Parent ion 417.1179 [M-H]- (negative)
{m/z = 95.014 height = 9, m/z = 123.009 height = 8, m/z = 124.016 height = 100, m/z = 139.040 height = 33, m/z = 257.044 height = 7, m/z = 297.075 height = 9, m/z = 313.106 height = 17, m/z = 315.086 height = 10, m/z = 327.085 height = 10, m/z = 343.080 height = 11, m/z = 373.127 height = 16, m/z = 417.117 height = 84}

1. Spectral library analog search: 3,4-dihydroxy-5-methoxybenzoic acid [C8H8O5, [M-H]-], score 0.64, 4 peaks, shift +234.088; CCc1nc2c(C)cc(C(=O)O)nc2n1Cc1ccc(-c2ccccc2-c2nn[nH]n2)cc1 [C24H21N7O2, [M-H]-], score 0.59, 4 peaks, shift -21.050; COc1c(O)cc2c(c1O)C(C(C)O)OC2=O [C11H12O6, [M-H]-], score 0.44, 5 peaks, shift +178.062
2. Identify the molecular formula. C21H22O9
3. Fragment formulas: 373.127 C20H21O7-, 343.080 C18H15O7-, 327.085 C18H15O6-, 315.086 C17H15O6-, 313.106 C18H17O5-, 139.040 C7H7O3-, 124.016 C6H4O3-, 95.014 C5H3O2-
4. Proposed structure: COc1cc(C2c3cc4c(c(O)c3CC(CO)C2C(=O)O)OCO4)cc(OC)c1O
5. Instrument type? Orbitrap ID-X, MSn scans merged into one pseudo-MS2
6. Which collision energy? NCE 20/40/45/60 merged
